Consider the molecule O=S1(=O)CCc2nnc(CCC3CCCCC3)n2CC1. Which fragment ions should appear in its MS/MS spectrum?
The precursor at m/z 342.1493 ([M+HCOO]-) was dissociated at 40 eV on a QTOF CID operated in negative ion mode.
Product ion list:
[90.986] 26 = C2H3O2S-; [111.078] 4 = C5H9N3-; [155.072] 3; [204.151] 100 = C12H18N3-; [206.167] 7 = C12H20N3-; [296.143] 13 = C14H22N3O2S-
Ion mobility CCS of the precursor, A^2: 182.8
